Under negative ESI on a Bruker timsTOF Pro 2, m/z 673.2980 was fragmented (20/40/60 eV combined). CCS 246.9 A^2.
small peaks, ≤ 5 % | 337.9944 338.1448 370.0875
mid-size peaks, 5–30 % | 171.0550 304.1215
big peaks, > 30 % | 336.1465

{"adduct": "[2M-H]-", "formula": "C18H19N5O2", "smiles": "COC1CC(c2nc(C)n[nH]2)N(C(=O)c2cncc3ccccc23)C1"}
